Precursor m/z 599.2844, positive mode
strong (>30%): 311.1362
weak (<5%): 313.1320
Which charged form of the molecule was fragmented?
[2M+Na]+
Based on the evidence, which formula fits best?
C16H20N2O3
Assigned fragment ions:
311.1362 C16H20N2NaO3+
Instrument:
Bruker timsTOF Pro 2
Which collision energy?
20 eV
CCS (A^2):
242.2
